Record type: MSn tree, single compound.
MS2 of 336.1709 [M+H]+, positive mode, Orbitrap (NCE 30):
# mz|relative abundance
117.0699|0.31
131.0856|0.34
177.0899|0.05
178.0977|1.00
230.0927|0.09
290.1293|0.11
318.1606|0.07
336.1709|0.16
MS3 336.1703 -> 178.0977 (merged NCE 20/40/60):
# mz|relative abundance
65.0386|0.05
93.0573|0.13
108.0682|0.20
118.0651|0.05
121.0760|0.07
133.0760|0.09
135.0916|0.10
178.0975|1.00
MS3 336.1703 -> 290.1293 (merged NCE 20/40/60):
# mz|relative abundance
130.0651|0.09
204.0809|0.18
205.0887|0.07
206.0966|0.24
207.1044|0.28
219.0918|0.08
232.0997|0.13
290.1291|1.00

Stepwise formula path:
C20H22N3O2+ -(C11H10O)-> C9H12N3O+
C20H22N3O2+ -(C2H6O)-> C18H16N3O+
Proposed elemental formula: C20H21N3O2. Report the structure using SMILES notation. C1CC(C(=O)Nc2cccc(N3CCNC3=O)c2)(c2ccccc2)C1.
